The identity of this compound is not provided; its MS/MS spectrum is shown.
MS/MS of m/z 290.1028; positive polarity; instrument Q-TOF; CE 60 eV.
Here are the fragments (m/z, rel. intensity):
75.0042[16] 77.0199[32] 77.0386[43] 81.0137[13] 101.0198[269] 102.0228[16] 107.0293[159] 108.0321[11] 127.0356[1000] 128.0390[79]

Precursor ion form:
[M+H]+
Report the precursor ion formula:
C13H18F2NO2S+
Top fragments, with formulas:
127.0356 C7H5F2+; 107.0293 C7H4F+; 77.0386 C6H5+
Which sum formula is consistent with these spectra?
C13H17F2NO2S
Identify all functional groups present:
tertiary amine; benzene ring; aryl fluoride
Structure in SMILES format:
CCN(Cc1cccc(F)c1F)C1CCS(=O)(=O)C1
